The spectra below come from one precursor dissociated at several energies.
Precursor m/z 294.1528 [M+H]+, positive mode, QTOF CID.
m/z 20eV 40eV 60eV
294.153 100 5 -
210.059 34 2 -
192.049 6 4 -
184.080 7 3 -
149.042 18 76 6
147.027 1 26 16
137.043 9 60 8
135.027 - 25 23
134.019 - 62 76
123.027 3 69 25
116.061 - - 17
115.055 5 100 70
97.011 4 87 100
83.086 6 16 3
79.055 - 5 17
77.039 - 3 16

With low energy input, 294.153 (C16H24NO2S+) is the prominent product ion; with high energy input, 97.011 (C5H5S+) is.
Q: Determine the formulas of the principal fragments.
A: 210.059 C10H12NO2S+; 149.042 C9H9S+; 147.027 C9H7S+; 137.043 C8H9S+; 135.027 C8H7S+; 134.019 C8H6S+; 123.027 C7H7S+; 97.011 C5H5S+
Q: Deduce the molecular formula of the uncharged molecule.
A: C16H23NO2S
Q: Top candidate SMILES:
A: CC(C)(C(=O)N1CC(CO)C(c2ccsc2)C1)C1CC1
Q: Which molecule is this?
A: 2-cyclopropyl-1-[(3S,4R)-3-(hydroxymethyl)-4-(thiophen-3-yl)pyrrolidin-1-yl]-2-methylpropan-1-one
